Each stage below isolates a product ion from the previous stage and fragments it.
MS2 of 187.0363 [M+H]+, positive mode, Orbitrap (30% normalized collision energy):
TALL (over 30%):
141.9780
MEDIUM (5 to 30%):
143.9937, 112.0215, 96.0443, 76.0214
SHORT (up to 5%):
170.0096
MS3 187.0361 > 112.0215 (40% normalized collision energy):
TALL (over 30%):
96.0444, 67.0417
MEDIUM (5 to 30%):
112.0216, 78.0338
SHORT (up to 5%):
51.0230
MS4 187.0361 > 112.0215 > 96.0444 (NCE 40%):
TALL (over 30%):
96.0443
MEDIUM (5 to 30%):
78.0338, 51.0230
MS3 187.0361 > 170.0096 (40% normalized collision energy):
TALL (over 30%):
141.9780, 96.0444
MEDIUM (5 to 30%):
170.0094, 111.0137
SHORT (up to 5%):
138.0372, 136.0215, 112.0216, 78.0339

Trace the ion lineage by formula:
C7H11N2S2+ -(C2H5NS)-> C5H6NS+
C7H11N2S2+ -(H3N)-> C7H8NS2+
1. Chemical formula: C7H10N2S2
2. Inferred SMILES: NCCSSc1ccccn1
